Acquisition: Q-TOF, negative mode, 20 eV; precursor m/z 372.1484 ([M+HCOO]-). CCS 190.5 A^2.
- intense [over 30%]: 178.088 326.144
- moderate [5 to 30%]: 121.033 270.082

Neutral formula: C16H25NO4S. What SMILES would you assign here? Cc1cccc(C)c1OCC(=O)NCCS(=O)(=O)C(C)(C)C. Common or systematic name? 2-(2,6-dimethylphenoxy)-N-[2-(2-methylpropane-2-sulfonyl)ethyl]acetamide.
